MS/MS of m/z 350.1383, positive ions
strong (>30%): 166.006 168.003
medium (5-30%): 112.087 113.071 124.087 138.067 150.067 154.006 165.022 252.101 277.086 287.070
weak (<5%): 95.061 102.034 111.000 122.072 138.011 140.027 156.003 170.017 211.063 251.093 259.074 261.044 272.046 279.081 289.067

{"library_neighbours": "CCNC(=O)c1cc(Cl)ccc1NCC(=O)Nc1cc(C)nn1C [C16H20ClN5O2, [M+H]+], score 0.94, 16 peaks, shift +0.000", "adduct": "[M+H]+", "formula": "C16H20ClN5O2", "precursor_ion": "C16H21ClN5O2+", "smiles": "CCNC(=O)c1ccc(Cl)cc1NCC(=O)Nc1cc(C)nn1C", "instrument": "Bruker timsTOF Pro 2", "collision_energy": "40 eV", "ccs": "184.7"}
